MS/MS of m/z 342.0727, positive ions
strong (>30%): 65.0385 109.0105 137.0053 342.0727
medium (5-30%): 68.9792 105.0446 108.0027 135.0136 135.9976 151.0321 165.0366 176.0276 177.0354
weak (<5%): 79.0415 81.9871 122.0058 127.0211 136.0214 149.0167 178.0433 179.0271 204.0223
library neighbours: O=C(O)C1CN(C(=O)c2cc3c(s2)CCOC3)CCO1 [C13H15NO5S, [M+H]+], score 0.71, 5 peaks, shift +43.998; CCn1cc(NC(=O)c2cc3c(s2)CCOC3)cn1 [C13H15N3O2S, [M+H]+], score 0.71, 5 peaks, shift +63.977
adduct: [M+H]+
candidate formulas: C17H15N3OS2 (-0.7 ppm), C17H7N7O2 (-2.0 ppm), C15H16ClNO6 (-3.5 ppm), C11H17ClF5NOS (+4.3 ppm); 49 CHNOPSFCl formulas within 5 ppm
formula: C17H15N3OS2
precursor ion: C17H16N3OS2+
smiles: CCSc1ccc(C(=O)Nc2nc(-c3cccnc3)cs2)cc1
instrument: Orbitrap ID-X, MSn scans merged into one pseudo-MS2
collision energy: merged NCE 20/40/45/60
